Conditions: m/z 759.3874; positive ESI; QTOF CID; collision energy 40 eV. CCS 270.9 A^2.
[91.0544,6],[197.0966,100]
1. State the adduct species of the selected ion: [2M+H]+
2. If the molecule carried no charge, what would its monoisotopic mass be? 379.1896
3. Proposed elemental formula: C22H25N3O3
4. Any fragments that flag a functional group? 91.0544 = benzyl/tropylium
5. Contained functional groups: lactam, methoxy, urea, benzene ring, piperazine
6. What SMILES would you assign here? COc1ccccc1C(NC(=O)N1CCN(C2CC2)C(=O)C1)c1ccccc1
